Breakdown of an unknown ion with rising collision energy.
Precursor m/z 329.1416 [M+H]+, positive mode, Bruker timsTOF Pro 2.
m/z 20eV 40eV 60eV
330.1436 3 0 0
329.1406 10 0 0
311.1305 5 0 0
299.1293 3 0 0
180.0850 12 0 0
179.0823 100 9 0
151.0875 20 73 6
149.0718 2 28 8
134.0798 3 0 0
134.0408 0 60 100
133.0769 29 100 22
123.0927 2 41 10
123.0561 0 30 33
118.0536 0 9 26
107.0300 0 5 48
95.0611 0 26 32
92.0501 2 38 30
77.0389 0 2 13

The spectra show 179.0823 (C9H11N2O2+) as the strongest signal at low energy, with 134.0408 (C8H5FN+) taking its place at high energy.
Formula	C17H17FN4O2
Smiles	Cn1cc(C(=O)NCc2cc(C#N)ccc2F)c(C2CCOC2)n1
